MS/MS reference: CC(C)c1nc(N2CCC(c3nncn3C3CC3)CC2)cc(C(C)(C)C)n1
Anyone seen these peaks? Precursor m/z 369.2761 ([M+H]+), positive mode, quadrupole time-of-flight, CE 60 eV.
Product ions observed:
136.0882	16 (C7H10N3+)
150.1033	7 (C8H12N3+)
176.1197	21 (C10H14N3+)
190.1355	10 (C11H16N3+)
191.1442	15
204.1503	17 (C12H18N3+)
206.1665	14 (C12H20N3+)
218.1656	16 (C13H20N3+)
220.1810	8 (C13H22N3+)
258.1970	8 (C16H24N3+)
271.1925	13
313.2143	8 (C17H25N6+)
339.2298	25 (C19H27N6+)
353.2453	100 (C20H29N6+)
369.2775	13 (C21H33N6+)
CCS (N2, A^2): 193.1
